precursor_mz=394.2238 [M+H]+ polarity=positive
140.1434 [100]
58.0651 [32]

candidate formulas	C22H27N5O2 (+0.1 ppm), C17H30F3N5S (-2.2 ppm), C21H32ClN3O2 (-4.5 ppm); 23 CHNOPSFCl formulas within 5 ppm
formula	C22H27N5O2
fragments	140.1434 C9H18N+, 58.0651 C3H8N+
name	Branaplam
smiles	CC1(C)CC(Oc2ccc(-c3ccc(-c4cn[nH]c4)cc3O)nn2)CC(C)(C)N1
instrument	Orbitrap ID-X
collision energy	NCE 20%
